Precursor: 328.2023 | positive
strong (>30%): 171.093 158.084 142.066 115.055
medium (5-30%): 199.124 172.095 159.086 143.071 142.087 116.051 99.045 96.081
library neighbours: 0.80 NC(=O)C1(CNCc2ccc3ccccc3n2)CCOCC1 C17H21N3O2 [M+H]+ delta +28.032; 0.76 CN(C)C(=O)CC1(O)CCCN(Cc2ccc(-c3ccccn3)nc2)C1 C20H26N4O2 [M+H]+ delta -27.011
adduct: [M+H]+
neutral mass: 327.1947
formula: C19H25N3O2
fragments: 171.093 C11H11N2+, 158.084 C10H10N2+, 142.066 C10H8N+
smiles: Cc1cc(NCCCN2CCC(C(=O)O)CC2)nc2ccccc12
instrument: Bruker timsTOF Pro 2
collision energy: 60 eV
ccs: 175.9
